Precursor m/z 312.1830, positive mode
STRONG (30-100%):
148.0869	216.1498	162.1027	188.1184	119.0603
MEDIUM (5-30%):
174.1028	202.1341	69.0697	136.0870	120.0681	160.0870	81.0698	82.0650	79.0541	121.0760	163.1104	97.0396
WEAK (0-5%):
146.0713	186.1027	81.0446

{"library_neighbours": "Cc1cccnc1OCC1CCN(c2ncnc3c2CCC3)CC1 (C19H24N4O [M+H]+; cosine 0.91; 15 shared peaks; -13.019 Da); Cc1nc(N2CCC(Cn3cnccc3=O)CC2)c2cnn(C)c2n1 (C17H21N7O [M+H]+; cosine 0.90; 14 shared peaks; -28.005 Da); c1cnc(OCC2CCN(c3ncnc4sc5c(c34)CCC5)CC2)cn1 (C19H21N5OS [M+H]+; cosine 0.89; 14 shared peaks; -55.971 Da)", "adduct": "[M+H]+", "neutral_mass": "311.1746", "candidate_formulas": "C13H29NO5S (-3.0 ppm), C17H21N5O (+3.6 ppm), C11H23F2N5O3 (-3.8 ppm); 9 CHNOPSFCl formulas within 5 ppm", "formula": "C17H21N5O", "fragments": "216.1498 C13H18N3+; 188.1184 C11H14N3+; 162.1027 C9H12N3+; 148.0869 C8H10N3+; 119.0603 C7H7N2+", "smiles": "c1cnc(OCC2CCN(c3ccnc(C4CC4)n3)CC2)cn1", "instrument": "Orbitrap ID-X", "collision_energy": "NCE 60"}
